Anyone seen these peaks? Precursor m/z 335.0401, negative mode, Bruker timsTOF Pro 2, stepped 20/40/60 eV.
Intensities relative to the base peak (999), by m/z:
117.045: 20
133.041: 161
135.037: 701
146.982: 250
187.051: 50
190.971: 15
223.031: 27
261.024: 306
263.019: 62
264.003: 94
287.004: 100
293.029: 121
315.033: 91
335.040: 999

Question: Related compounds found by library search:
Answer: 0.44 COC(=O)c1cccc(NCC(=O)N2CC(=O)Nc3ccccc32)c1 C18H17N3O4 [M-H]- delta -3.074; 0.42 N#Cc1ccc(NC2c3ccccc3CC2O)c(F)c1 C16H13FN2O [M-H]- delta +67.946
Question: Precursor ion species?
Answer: [M-H]-
Question: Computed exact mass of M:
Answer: 336.0477
Question: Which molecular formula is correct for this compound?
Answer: C16H11ClF2N2O2
Question: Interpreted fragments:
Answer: 293.029 C14H8ClF2N2O-, 287.004 C14H5ClFN2O2-, 264.003 C13H5ClF2NO-, 261.024 C13H7ClFN2O-, 146.982 C6H2ClF2-
Question: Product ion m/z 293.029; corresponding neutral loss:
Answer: C2H2O
Question: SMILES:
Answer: O=C1CCN(C(=O)c2ccc(F)c(Cl)c2F)c2ccccc2N1
